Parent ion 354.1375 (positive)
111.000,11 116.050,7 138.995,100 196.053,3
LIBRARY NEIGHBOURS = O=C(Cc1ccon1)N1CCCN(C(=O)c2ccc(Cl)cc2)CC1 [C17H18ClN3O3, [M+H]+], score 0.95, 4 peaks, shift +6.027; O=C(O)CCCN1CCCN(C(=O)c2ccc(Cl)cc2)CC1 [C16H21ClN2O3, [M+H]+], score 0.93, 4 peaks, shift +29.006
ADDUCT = [M+H]+
FORMULA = C20H20ClN3O
FRAGMENTS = 138.995 C7H4ClO+, 116.050 C8H6N+, 111.000 C6H4Cl+
RDBE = 12
SMILES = N#Cc1ccc(CN2CCCN(C(=O)c3ccccc3Cl)CC2)cc1
INSTRUMENT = Bruker timsTOF Pro 2
COLLISION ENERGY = 40 eV
CCS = 183.0
